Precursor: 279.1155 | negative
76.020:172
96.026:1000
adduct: [M-H]-
candidate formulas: C14H17FN2O3 (+1.6 ppm), C9H21ClN6S (-3.3 ppm), C9H17F5N2O2 (+6.3 ppm), C9H20N4O4S (+8.0 ppm); 24 CHNOPSFCl formulas within 10 ppm
formula: C14H17FN2O3
rdbe: 7
smiles: O=C(O)CCC1CCCCN1C(=O)c1ccncc1F
instrument: Bruker timsTOF Pro 2
collision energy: 40 eV
ccs: 163.4
